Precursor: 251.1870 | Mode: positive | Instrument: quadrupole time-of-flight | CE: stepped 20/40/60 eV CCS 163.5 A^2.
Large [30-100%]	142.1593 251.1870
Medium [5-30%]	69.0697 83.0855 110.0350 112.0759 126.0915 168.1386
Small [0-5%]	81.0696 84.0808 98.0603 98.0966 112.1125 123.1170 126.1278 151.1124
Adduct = [M+H]+
Neutral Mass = 250.1794
Fragments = 168.1386 C10H18NO+; 142.1593 C9H20N+; 126.0915 C7H12NO+; 110.0350 C4H4N3O+; 69.0697 C5H9+
Formula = C13H22N4O
Rdbe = 5
Groups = urea; pyrazole
Smiles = CC(C)C1CCCN(C(=O)Nc2cn[nH]c2)CC1
